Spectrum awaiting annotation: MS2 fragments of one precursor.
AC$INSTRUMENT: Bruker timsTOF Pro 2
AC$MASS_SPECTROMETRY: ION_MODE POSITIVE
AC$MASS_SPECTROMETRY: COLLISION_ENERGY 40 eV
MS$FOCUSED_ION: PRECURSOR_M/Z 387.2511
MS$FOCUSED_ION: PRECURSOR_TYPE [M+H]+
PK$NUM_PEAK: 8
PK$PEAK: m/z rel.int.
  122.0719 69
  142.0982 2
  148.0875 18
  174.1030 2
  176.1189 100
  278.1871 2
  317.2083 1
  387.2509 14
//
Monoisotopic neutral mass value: 386.2430. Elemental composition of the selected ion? C20H31N6O2+. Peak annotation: 176.1189 C10H14N3+; 148.0875 C8H10N3+; 122.0719 C6H8N3+. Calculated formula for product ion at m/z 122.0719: C6H8N3+. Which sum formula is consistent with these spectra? C20H30N6O2. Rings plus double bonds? 9. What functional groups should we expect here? amide; aniline nitrogen; urea; piperidine; pyrimidine. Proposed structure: Cc1ccnc(N2CCC(N3C(=O)NC4CN(C(=O)C(C)C)CCC43)CC2)n1.
